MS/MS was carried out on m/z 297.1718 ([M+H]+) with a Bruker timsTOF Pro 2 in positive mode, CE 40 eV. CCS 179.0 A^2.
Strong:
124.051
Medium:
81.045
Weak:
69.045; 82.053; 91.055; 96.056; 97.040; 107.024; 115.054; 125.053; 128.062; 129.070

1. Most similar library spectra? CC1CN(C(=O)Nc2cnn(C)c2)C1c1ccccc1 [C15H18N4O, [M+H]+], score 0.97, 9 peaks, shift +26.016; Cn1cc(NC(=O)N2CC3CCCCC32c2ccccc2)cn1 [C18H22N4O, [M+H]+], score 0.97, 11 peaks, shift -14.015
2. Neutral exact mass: 296.1637
3. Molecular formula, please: C17H20N4O
4. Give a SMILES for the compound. Cn1cc(NC(=O)N2CC3(CCC3)C2c2ccccc2)cn1
5. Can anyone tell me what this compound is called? N-(1-methyl-1H-pyrazol-4-yl)-1-phenyl-2-azaspiro[3.3]heptane-2-carboxamide
